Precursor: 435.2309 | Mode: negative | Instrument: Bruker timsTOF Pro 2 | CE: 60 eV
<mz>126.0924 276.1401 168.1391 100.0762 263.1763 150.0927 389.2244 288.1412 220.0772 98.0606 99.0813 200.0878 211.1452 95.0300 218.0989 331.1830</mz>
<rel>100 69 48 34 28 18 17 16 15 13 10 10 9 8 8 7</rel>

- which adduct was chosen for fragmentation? [M+HCOO]-
- Proposed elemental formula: C22H31FN2O3
- How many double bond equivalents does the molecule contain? 8
- Report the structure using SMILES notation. CC(C)(C)C(=O)N1CCCC(C(=O)NC2(c3ccc(F)cc3)CCOCC2)C1
- Which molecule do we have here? 1-(2,2-dimethylpropanoyl)-N-[4-(4-fluorophenyl)oxan-4-yl]piperidine-3-carboxamide
